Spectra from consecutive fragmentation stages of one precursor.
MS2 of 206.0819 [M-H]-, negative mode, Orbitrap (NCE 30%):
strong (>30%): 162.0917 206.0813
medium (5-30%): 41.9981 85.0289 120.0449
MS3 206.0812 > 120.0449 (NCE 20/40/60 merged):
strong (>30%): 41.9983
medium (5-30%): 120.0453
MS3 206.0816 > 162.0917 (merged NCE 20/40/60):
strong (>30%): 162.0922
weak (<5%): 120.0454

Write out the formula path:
C11H12NO3- -(C4H6O2)-> C7H6NO-
C11H12NO3- -(CO2)-> C10H12NO-
Q: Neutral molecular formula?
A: C11H13NO3
Q: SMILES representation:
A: c1cccc(C(=O)NC(C)(C)C(=O)O)c1
Q: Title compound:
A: N-benzoyl-2-methylalanine
